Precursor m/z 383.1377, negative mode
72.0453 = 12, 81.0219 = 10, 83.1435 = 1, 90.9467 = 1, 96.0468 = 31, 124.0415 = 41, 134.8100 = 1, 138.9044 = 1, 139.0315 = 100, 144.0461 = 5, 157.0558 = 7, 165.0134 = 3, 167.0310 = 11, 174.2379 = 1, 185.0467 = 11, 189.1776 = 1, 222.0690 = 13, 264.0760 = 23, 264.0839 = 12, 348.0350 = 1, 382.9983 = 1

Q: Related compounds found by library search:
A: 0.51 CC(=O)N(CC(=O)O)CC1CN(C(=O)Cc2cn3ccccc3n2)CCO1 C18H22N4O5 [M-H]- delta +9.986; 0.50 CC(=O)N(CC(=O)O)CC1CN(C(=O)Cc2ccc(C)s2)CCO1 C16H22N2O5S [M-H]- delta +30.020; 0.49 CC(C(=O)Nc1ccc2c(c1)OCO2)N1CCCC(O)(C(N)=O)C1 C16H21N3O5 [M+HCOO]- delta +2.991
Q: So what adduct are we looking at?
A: [M+HCOO]-
Q: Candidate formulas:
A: C17H23ClN2O3 (-0.7 ppm), C13H24F2N4S2 (-4.6 ppm), C15H28ClO4P (-5.5 ppm), C10H17F3N8O2 (-9.3 ppm); 51 CHNOPSFCl formulas within 10 ppm
Q: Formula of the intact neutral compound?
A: C17H23ClN2O3
Q: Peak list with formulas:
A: 222.0690 C12H13ClNO-; 144.0461 C9H6NO-; 139.0315 C8H8Cl-; 124.0415 C6H6NO2-; 96.0468 C5H6NO-; 72.0453 C3H6NO-
Q: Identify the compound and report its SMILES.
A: CNC(=O)CC1(O)CCCN(C(=O)c2cc(C)c(Cl)cc2C)C1
Q: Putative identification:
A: 2-[1-(4-chloro-2,5-dimethylbenzoyl)-3-hydroxypiperidin-3-yl]-N-methylacetamide
Q: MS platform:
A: Bruker timsTOF Pro 2
Q: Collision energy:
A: 60 eV
Q: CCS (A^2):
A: 186.4
